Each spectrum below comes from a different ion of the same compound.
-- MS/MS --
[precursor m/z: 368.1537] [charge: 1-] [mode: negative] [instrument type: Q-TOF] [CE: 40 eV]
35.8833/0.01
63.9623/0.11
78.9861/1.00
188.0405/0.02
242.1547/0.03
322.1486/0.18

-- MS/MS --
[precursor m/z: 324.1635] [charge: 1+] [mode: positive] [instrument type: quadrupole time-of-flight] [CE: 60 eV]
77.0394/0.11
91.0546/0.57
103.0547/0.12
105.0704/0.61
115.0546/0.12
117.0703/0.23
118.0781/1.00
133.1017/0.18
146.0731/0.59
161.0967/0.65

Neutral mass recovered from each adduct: 323.1555 from 368.1537 as [M+HCOO]-, 323.1562 from 324.1635 as [M+H]+.
FORMULA	C17H25NO3S
FRAGMENTS	from the [M+H]+ precursor, 161.0967 C11H13O+, 146.0731 C10H10O+, 133.1017 C10H13+, 118.0781 C9H10+, 117.0703 C9H9+
SMILES	CC(C)(C)c1ccc(C(=O)NCC2(CS(C)(=O)=O)CC2)cc1
NAME	4-tert-butyl-N-{[1-(methanesulfonylmethyl)cyclopropyl]methyl}benzamide
